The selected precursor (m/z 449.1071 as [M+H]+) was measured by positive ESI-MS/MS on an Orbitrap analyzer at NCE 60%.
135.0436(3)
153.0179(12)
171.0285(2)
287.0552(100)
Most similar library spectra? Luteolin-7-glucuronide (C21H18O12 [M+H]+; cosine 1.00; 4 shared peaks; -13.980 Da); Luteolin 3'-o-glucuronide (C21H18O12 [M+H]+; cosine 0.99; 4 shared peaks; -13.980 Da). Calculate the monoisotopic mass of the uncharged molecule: 448.1006. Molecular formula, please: C21H20O11. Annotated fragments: 287.0552 C15H11O6+; 153.0179 C7H5O4+; 135.0436 C8H7O2+. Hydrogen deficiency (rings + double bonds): 12. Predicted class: Flavonoids / Flavonoid glycosides. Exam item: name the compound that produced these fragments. Cynaroside. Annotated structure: O=c1cc(-c2ccc(O)c(O)c2)oc2cc(OC3OC(CO)C(O)C(O)C3O)cc(O)c12. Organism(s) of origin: Cynara cardunculus, Olea europaea, Daucus carota and others.
